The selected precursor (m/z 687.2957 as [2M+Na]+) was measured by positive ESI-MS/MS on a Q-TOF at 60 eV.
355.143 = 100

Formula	C21H20N2O2
